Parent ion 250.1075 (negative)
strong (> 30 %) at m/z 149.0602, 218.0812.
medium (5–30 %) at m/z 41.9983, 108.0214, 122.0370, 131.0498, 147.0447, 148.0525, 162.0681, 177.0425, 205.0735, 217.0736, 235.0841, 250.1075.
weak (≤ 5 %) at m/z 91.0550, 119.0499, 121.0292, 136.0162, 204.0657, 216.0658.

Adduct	[M-H]-
Neutral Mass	251.1158
Candidate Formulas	C7H18N5O3P (+0.2 ppm), C8H18ClN5O2 (-0.5 ppm), C14H18FNS (+1.5 ppm), C11H19F2NOS (-3.0 ppm), C13H17NO4 (-3.9 ppm)
Formula	C13H17NO4
Fragments	235.0841 C12H13NO4-; 218.0812 C12H12NO3-; 205.0735 C11H11NO3-; 177.0425 C9H7NO3-; 149.0602 C9H9O2-; 148.0525 C9H8O2-; 131.0498 C9H7O-; 122.0370 C7H6O2-
Class	Benzene and substituted derivatives / Benzoic acids and derivatives
Groups	amide; phenol; alcohol; methoxy; benzene ring
Smiles	C=CCc1cc(OC)c(O)c(C(=O)NCCO)c1
Name	Alibendol
Instrument	Orbitrap ID-X, MSn scans merged into one pseudo-MS2
Collision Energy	stepped or merged NCE 20/30/40/60
